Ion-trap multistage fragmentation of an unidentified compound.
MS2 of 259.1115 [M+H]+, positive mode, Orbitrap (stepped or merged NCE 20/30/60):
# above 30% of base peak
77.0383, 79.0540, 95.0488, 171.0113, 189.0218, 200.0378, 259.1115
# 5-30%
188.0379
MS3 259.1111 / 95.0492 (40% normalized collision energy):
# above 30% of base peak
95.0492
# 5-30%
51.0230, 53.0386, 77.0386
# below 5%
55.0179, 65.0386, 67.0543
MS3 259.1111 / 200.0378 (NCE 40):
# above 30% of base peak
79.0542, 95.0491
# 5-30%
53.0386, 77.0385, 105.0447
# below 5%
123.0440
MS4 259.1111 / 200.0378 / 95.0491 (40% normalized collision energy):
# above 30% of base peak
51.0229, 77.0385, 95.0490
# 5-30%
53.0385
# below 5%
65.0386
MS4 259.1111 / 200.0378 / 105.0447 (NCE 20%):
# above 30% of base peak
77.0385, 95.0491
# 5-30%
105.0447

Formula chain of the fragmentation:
C11H19N2O3S+, minus C5H12N2O2S gives C6H7O+
C11H19N2O3S+, minus C3H9N gives C8H10NO3S+, minus C2H3NO2S gives C6H7O+
Q: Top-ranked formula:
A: C11H18N2O3S
Q: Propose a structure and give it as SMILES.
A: COc1ccccc1S(=O)(=O)NCCC(C)N
